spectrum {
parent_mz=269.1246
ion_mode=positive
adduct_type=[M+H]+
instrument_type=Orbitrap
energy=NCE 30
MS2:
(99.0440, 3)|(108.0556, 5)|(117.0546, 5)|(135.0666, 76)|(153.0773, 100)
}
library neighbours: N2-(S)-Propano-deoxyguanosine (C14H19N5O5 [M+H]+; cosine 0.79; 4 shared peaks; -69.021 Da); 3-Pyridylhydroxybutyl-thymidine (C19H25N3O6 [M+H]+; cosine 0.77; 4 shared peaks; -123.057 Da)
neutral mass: 268.1172
formula: C11H16N4O4
fragments: 153.0773 C6H9N4O+; 135.0666 C6H7N4+; 117.0546 C5H9O3+; 108.0556 C5H6N3+
class: Organoheterocyclic compounds / Imidazodiazepines
groups: alcohol; imidazole
smiles: n1cn(C2CC(O)C(CO)O2)c2c1C(O)CN=CN2
name: pentostatin
main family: Streptomycetaceae
